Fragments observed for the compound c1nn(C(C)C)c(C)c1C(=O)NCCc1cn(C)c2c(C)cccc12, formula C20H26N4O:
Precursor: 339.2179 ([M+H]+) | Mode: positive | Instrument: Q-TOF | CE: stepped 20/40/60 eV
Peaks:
high: [109.0400 [C5H5N2O+] 151.0873 [C8H11N2O+] 172.1124 [C12H14N+]]
mid: [157.0889 [C11H11N+] 339.2182 [C20H27N4O+]]
low: [156.0811 [C11H10N+]]
